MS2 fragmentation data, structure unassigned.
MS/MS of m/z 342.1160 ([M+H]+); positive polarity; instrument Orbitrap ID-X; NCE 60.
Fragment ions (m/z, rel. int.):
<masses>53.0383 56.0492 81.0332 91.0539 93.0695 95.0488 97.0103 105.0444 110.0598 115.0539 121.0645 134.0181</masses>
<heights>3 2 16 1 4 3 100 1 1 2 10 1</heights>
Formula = C19H19NO3S
Smiles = C(c1cccs1)N(Cc1ccoc1)C(=O)C(C)Oc1ccccc1
